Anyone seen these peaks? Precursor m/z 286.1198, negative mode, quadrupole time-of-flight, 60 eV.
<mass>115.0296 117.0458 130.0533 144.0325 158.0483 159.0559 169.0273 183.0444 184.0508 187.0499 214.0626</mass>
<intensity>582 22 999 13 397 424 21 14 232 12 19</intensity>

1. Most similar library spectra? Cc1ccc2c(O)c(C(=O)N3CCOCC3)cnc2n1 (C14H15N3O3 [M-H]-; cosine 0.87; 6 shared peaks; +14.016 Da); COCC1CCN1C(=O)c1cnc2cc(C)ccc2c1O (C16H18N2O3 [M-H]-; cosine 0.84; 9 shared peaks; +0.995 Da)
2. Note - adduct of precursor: [M-H]-
3. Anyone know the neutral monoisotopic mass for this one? 287.1270
4. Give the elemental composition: C15H17N3O3
5. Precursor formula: C15H16N3O3-
6. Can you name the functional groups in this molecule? amide; methoxy; pyridine
7. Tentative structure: COC1(C)CN(C(=O)c2cnc3nc(C)ccc3c2O)C1
